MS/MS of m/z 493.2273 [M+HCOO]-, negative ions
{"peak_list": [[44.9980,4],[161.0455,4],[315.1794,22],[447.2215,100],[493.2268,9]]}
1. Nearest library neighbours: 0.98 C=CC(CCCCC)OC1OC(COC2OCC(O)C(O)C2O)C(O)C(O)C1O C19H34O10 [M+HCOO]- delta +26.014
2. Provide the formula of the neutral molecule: C21H36O10
3. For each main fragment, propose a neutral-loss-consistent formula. 447.2215 C21H35O10-, 315.1794 C16H27O6-, 44.9980 CHO2-
4. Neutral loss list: CH2O2 (formic acid from the adduct) to 447.2215
5. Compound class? Fatty Acyls / Fatty acyl glycosides
6. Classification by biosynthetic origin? Terpenoids / Monoterpenoids / Acyclic monoterpenoids
7. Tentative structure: C=CC(C)(CCC=C(C)C)OC1OC(COC2OCC(O)C(O)C2O)C(O)C(O)C1O
8. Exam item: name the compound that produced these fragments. (R)-Linalyl beta-vicianoside
9. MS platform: Orbitrap ID-X
10. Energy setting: 15% (normalized)
